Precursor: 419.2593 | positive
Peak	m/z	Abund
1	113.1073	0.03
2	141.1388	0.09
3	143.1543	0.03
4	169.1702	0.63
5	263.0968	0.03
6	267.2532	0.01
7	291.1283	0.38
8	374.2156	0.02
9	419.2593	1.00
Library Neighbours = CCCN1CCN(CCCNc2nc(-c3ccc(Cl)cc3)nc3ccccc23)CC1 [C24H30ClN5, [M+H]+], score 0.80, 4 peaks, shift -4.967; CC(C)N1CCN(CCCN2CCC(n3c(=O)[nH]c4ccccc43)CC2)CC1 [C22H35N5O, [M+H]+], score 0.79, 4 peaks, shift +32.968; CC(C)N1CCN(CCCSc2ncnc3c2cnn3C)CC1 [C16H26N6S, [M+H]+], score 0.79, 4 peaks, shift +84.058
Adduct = [M+H]+
Formula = C21H34N6OS
Fragments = 291.1283 C14H19N4OS+; 169.1702 C10H21N2+; 141.1388 C8H17N2+
Smiles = CC(C)N1CCN(CCCN2CCN(Cc3nc(-c4cccs4)no3)CC2)CC1
Instrument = Orbitrap ID-X
Collision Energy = 20% (normalized)
